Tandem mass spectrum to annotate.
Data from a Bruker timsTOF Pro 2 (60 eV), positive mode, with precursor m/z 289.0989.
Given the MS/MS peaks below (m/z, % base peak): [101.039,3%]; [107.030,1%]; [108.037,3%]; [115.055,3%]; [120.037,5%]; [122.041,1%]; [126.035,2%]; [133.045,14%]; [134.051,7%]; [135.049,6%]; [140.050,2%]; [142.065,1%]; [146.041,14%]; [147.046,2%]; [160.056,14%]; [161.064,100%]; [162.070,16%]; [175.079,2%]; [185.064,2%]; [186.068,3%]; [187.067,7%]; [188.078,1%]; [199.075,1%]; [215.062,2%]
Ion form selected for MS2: [M+H]+. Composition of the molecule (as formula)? C15H13FN2O3. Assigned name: 1-(7-fluoro-2-methylquinoline-4-amido)cyclopropane-1-carboxylic acid. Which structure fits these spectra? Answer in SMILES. c1(F)ccc2c(C(=O)NC3(C(=O)O)CC3)cc(C)nc2c1.
